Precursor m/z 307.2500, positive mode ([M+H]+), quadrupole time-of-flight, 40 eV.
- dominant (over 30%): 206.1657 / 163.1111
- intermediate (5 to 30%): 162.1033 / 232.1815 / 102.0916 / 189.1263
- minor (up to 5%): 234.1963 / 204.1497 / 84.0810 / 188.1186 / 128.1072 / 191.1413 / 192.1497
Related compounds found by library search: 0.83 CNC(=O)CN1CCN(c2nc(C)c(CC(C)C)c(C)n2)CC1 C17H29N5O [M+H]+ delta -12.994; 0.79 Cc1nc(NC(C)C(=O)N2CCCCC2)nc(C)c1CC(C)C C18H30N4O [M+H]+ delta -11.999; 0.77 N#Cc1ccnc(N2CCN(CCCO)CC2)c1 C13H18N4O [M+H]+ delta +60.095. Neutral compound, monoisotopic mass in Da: 306.2420. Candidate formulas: C14H31FN4O2 (-1.2 ppm), C17H30N4O (+2.5 ppm), C15H35N2O2P (-2.9 ppm), C14H34N4OS (-8.5 ppm); 7 CHNOPSFCl formulas within 10 ppm. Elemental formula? C17H30N4O. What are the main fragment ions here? 232.1815 C14H22N3+; 206.1657 C12H20N3+; 162.1033 C9H12N3+. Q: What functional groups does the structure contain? alcohol; tertiary amine; piperazine; pyrimidine. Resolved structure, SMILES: Cc1nc(N2CCN(CCCO)CC2)nc(C)c1CC(C)C.
